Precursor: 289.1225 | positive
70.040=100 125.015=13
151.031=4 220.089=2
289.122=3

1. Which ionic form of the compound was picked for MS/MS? [M+H]+
2. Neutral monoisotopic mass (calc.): 288.1142
3. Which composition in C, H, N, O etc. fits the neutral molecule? C15H17ClN4
4. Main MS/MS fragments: 125.015 C7H6Cl+; 70.040 C2H4N3+
5. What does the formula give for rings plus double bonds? 9
6. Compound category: Halobenzenes
7. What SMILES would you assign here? CCCCC(C#N)(Cn1cncn1)c1ccc(Cl)cc1
8. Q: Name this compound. Myclobutanil
9. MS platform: Orbitrap ID-X
10. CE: 30% (normalized)
